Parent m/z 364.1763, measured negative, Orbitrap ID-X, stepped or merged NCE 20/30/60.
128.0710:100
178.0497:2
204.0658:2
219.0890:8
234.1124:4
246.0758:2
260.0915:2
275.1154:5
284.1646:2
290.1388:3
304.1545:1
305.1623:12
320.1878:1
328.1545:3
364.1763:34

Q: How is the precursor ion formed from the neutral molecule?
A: [M-H]-
Q: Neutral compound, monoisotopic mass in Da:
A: 365.1838
Q: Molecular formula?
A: C19H27NO6
Q: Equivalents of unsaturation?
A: 7
Q: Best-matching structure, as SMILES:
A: CCC(C(=O)N1CCCCC1C(=O)O)c1cc(OC)c(OC)c(OC)c1
